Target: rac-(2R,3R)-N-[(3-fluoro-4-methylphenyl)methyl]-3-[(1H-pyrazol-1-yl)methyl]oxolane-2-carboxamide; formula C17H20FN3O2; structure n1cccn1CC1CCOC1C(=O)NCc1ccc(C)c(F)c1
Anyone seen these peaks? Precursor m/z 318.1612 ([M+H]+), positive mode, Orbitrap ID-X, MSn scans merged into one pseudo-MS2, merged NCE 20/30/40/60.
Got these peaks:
# DOMINANT [above 30% of base peak]
123.0603, 250.1237
# INTERMEDIATE [5-30%]
95.0490, 128.0705, 83.0490, 103.0541, 179.0815, 151.0865, 51.0229, 318.1610, 77.0385, 55.0542
